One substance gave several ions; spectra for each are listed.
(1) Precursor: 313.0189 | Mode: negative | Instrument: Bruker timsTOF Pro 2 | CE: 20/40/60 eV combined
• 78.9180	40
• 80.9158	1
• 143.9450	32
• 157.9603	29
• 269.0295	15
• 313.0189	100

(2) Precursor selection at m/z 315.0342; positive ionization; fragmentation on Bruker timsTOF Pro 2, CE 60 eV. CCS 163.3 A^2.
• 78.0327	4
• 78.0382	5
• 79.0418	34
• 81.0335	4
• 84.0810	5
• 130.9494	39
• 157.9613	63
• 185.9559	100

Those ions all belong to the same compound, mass 314.0262 from 313.0189 as [M-H]-, 314.0269 from 315.0342 as [M+H]+.
Question: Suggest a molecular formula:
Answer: C12H15BrN2O3
Question: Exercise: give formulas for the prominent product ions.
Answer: from the [M-H]- precursor, 269.0295 C11H14BrN2O-; 157.9603 C5H5BrN-; 143.9450 C4H3BrN-; 78.9180 Br-
Question: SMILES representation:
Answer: Cn1cc(Br)cc1C(=O)N1CCC(C(=O)O)CC1
